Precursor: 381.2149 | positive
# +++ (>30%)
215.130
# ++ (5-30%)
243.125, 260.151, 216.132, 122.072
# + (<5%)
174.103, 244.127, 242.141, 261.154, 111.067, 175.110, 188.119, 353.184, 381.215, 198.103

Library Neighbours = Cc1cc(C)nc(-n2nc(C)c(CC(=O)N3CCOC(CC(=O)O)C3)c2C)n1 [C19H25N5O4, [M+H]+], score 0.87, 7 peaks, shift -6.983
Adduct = [M+H]+
Neutral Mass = 380.2073
Candidate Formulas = C19H24N8O (+0.8 ppm), C18H28F4N2O2 (-2.8 ppm), C17H29N6O2P (-3.5 ppm), C10H27F3N8O4 (-8.2 ppm), C18H31ClF2N2O2 (+9.0 ppm); 52 CHNOPSFCl formulas within 10 ppm
Formula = C19H24N8O
Rdbe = 12
Smiles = Cc1cc(C)nc(-n2nc(C)c(CC(=O)NC3(c4nnc[nH]4)CCC3)c2C)n1
Instrument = Bruker timsTOF Pro 2
Collision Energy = 40 eV
Ccs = 200.3
